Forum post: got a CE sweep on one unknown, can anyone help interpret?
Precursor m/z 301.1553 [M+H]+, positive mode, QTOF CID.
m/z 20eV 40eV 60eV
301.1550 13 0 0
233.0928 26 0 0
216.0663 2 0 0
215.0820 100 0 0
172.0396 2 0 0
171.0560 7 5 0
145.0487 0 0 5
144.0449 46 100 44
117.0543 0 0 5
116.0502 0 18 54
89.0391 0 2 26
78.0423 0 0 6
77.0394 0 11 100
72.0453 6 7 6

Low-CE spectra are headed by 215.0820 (C12H11N2O2+); high-CE spectra are headed by 77.0394 (C6H5+).
Assign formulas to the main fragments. 233.0928 C12H13N2O3+, 215.0820 C12H11N2O2+, 144.0449 C9H6NO+, 116.0502 C8H6N+, 77.0394 C6H5+. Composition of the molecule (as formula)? C17H20N2O3. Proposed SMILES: CCC1(C)COCCN1C(=O)c1cc(-c2ccccc2)no1.
